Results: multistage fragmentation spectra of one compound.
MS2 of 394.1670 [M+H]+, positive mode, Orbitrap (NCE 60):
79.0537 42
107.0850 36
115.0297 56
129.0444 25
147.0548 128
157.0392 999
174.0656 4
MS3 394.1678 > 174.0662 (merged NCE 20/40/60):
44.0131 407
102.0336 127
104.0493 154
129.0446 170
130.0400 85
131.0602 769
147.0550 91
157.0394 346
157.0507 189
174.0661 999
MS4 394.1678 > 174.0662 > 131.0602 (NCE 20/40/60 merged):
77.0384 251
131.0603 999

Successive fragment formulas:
C21H21FN5O2+ -(C12H13FN2O)-> C9H8N3O+ -(CHNO)-> C8H7N2+
Question: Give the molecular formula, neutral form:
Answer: C21H20FN5O2
Question: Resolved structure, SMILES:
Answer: O=C(c1ccc2nccnc2c1)N1CC2CCCC2(COc2ncc(F)cn2)C1
